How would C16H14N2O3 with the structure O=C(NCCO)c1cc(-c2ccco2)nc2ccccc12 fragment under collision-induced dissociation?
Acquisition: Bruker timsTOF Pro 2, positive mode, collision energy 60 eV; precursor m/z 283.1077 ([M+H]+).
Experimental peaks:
# above 30% of base peak
167.0739, 166.0661
# 5-30%
195.0689, 140.0571, 139.0555, 128.0506
# below 5%
194.0610, 183.0684, 181.0893, 180.0819, 154.0662, 116.0503, 115.0552
